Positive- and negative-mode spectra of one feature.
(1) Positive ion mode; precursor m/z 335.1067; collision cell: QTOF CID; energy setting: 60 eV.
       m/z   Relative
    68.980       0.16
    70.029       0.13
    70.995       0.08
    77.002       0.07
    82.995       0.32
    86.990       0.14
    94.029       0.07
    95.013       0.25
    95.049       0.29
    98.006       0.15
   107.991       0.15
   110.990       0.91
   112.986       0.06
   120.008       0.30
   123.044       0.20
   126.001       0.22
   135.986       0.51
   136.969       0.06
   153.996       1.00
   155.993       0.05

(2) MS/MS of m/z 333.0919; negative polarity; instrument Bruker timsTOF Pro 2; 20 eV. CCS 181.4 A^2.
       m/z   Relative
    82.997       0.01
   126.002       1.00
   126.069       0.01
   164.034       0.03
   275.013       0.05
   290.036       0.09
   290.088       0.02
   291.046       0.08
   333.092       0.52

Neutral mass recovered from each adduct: 334.0994 from 335.1067 as [M+H]+; 334.0992 from 333.0919 as [M-H]-.
{"formula": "C16H18N2O4S", "fragments": "from the [M-H]- precursor, 291.046 C13H11N2O4S-; 290.036 C13H10N2O4S-; 275.013 C12H7N2O4S-; 126.002 C5H4NOS-", "name": "N2-[5-methoxy-2-(propan-2-yloxy)phenyl]thiophene-2,4-dicarboxamide", "smiles": "COc1ccc(OC(C)C)c(NC(=O)c2cc(C(N)=O)cs2)c1"}
